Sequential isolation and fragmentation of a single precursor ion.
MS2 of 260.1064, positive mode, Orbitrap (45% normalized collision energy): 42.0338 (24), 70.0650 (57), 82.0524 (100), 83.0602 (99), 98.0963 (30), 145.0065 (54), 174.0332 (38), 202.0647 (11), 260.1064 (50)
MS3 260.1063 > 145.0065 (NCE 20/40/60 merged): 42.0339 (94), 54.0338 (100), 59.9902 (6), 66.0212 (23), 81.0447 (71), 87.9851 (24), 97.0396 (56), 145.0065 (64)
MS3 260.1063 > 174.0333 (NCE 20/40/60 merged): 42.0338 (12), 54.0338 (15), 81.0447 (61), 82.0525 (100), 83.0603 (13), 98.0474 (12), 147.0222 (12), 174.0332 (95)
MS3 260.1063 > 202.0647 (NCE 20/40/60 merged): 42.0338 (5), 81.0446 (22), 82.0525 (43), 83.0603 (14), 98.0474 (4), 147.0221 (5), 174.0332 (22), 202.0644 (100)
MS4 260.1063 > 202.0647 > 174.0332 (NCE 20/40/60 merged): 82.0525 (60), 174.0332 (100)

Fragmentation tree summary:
C10H18N3O3S+ -(C6H13NO)-> C4H5N2O2S+
C10H18N3O3S+ -(C5H10O)-> C5H8N3O2S+
C10H18N3O3S+ -(C3H6O)-> C7H12N3O2S+ -(C2H4)-> C5H8N3O2S+
Adduct	[M+H]+
Formula	C10H17N3O3S
Smiles	CC1CN(S(=O)(=O)c2cn(C)cn2)CCCO1
